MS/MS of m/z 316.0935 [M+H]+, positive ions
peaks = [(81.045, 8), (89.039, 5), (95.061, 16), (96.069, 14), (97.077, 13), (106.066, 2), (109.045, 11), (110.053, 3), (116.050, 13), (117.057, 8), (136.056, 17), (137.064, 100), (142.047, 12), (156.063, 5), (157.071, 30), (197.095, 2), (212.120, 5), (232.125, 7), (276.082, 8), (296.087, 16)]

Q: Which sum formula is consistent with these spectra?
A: C13H15F2N3O2S
Q: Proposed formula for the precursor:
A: C13H16F2N3O2S+
Q: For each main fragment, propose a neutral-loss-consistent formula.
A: 296.087 C13H15FN3O2S+; 276.082 C13H14N3O2S+; 142.047 C7H6F2N+; 136.056 C8H7FN+; 117.057 C8H7N+; 109.045 C7H6F+; 97.077 C5H9N2+; 96.069 C5H8N2+
Q: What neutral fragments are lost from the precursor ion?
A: FH (hydrogen fluoride) to 296.087
Q: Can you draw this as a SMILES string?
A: FC(C)(F)c1cccc(NS(=O)(=O)c2c(C)cnn2C)c1
Q: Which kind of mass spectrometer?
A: Bruker timsTOF Pro 2
Q: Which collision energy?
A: 40 eV
Q: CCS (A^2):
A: 163.0
